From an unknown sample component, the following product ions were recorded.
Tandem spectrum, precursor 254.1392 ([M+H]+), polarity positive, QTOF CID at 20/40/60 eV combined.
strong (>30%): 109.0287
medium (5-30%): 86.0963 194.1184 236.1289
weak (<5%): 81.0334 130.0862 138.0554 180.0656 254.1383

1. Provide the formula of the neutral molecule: C13H19NO4
2. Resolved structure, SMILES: Cc1ccoc1C(=O)N(CCC(=O)O)CC(C)C
